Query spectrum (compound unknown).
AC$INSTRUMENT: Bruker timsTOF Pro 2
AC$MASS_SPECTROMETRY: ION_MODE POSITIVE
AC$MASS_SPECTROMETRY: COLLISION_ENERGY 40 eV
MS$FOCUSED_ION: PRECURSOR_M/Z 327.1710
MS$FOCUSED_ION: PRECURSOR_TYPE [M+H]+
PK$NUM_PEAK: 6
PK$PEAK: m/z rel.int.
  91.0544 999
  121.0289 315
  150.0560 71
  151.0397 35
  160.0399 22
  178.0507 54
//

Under [M+H]+, neutral M equals 327.1710 - 1.0073 = 326.1637 Da.
10 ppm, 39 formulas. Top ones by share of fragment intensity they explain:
C12H22N8OS 0.0 ppm, 100%
C19H22N2O3 +2.1 ppm, 100%
C14H23ClN6O +4.7 ppm, 100%
C13H23N6O2P +5.3 ppm, 100%
Rather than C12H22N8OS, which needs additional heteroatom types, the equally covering C19H22N2O3 is selected (+2.1 ppm, RDBE 10).
Main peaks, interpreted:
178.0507 C9H8NO3+, loss of C10H15N
150.0560 C8H8NO2+, loss of C11H15NO
121.0289 C7H5O2+, loss of C12H18N2O
91.0544 C7H7+, loss of C12H16N2O3; benzyl/tropylium
Fragment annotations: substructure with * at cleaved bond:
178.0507 *C(=O)COc1ccccc1C(N)=O
150.0560 *COc1ccccc1C(N)=O
121.0289 *Oc1ccccc1C(*)=O
91.0544 *Cc1ccccc1
Compound: c1cccc(CCC(C)NC(=O)COc2ccccc2C(N)=O)c1; Formula: C19H22N2O3
